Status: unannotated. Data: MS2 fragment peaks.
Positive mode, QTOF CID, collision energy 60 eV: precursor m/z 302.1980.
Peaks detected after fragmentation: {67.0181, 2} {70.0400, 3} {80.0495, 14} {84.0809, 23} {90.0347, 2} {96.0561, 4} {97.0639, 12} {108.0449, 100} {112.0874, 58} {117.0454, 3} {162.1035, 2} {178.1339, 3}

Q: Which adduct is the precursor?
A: [M+H]+
Q: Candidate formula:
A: C16H23N5O
Q: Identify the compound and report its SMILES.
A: Cc1[nH]ccc1C(=O)N1CCCCC1c1n[nH]c(C(C)C)n1
